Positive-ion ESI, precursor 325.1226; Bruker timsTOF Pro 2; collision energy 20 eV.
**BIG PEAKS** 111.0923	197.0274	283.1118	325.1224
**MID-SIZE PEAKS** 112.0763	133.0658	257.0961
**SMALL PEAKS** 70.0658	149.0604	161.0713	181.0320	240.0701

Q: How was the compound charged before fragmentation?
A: [M+H]+
Q: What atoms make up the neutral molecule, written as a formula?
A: C15H20N2O4S
Q: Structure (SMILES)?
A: CC1CC(=O)NCCN1S(=O)(=O)c1ccc2c(c1)CCCO2
